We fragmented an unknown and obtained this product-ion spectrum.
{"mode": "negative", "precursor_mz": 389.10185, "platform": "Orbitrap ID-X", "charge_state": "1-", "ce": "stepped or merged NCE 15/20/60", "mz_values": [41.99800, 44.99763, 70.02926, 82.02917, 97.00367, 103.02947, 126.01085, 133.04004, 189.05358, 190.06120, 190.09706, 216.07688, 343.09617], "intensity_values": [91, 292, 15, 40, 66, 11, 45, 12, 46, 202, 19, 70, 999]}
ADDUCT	[M+HCOO]-
FORMULA	C17H17ClN4O2
SMILES	c1ccncc1CNC(=O)CN1CCN(c2cccc(Cl)c2)C1=O
